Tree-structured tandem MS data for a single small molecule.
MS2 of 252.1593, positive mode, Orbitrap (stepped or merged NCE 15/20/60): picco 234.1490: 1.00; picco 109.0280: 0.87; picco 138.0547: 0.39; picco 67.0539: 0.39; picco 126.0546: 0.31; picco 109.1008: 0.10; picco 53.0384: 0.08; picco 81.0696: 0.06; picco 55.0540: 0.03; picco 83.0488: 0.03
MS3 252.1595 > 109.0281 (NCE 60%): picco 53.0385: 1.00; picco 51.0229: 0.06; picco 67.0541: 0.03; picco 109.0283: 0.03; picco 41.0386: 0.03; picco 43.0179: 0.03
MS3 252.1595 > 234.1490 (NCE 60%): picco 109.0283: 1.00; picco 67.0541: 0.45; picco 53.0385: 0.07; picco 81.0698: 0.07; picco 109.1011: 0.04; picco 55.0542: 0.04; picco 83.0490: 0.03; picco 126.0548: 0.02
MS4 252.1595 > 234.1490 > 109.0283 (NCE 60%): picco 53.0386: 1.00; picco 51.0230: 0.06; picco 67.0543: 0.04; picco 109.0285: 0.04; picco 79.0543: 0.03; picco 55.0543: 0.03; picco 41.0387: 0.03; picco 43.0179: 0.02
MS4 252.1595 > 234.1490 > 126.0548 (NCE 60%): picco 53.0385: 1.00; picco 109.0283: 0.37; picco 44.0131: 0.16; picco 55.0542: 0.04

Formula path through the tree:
C14H22NO3+ -(C8H17NO)-> C6H5O2+
C14H22NO3+ -(H2O)-> C14H20NO2+ -(C8H15N)-> C6H5O2+
C14H22NO3+ -(H2O)-> C14H20NO2+ -(C8H12)-> C6H8NO2+
1. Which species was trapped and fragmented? [M+H]+
2. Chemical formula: C14H21NO3
3. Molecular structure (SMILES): C1(O)(CNC(=O)c2ccc(C)o2)CCCCCC1
